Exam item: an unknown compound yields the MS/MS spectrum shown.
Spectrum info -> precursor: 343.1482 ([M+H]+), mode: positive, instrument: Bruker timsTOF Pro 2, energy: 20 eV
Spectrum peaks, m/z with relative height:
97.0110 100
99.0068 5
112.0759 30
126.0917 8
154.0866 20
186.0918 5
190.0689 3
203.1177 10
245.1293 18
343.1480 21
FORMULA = C19H22N2O2S
SMILES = CC(=O)N1CCC(C(=O)N(Cc2ccsc2)c2ccccc2)CC1
